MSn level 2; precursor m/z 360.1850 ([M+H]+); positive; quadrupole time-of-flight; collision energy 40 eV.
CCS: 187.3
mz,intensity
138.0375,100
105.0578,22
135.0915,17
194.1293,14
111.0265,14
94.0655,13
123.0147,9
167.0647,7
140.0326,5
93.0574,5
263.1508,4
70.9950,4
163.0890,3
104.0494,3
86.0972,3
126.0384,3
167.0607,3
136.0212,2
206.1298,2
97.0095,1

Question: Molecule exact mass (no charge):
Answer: 359.1780
Question: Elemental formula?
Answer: C18H25N5OS
Question: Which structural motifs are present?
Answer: lactam; secondary amine; pyrazole; thiazole
Question: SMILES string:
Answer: n1(C)ncc(C2C(CNCc3cnc(C4CC4)s3)CC(=O)N2C)c1C
